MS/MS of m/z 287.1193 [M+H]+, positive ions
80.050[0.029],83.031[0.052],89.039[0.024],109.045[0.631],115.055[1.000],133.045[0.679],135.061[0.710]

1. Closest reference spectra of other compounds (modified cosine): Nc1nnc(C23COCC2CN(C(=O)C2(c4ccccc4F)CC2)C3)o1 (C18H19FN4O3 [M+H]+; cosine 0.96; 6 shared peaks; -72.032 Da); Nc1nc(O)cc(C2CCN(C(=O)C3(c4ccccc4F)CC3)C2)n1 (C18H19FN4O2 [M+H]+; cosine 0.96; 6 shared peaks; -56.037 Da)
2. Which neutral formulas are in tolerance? C7H17F2N6O2P (+0.5 ppm), C16H15FN2O2 (+0.9 ppm), C9H23N2O4PS (+1.4 ppm), C9H15FN8S (-1.5 ppm), C11H18N4O3S (+7.2 ppm); 32 CHNOPSFCl formulas within 10 ppm
3. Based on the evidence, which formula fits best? C16H15FN2O2
4. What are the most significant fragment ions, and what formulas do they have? 135.061 C9H8F+, 133.045 C9H6F+, 109.045 C7H6F+
5. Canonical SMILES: O=C(NC1CCc2cc(F)ccc21)c1cc(C2CC2)no1
6. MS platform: Bruker timsTOF Pro 2
7. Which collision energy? 60 eV
8. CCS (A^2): 175.6
